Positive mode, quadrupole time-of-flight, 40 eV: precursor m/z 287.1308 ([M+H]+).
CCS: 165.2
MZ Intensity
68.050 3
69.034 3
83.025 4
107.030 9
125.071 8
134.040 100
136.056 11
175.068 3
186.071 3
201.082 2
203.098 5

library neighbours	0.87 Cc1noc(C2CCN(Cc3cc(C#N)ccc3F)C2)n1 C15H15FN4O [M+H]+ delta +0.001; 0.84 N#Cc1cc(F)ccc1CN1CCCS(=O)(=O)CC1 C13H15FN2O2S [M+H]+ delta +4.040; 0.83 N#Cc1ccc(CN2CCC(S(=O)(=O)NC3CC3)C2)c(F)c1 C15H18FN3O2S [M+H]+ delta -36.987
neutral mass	286.1230
formula	C15H15FN4O
smiles	Cc1noc(C2CCN(Cc3cc(F)ccc3C#N)C2)n1
name	4-fluoro-2-{[3-(3-methyl-1,2,4-oxadiazol-5-yl)pyrrolidin-1-yl]methyl}benzonitrile
